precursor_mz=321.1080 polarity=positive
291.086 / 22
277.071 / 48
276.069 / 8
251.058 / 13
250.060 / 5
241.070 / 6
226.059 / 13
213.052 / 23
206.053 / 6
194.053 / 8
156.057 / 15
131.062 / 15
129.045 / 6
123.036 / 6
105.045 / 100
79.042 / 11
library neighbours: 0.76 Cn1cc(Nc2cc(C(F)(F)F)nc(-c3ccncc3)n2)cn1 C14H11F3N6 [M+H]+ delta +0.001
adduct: [M+H]+
candidate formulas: C11H20F3O5P (+2.1 ppm), C14H11F3N6 (+3.1 ppm), C12H21Cl2F3N2 (-8.3 ppm); 71 CHNOPSFCl formulas within 10 ppm
formula: C14H11F3N6
smiles: Cc1n[nH]cc1Nc1cc(C(F)(F)F)nc(-c2ccncc2)n1
instrument: Bruker timsTOF Pro 2
collision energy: 60 eV
ccs: 179.1
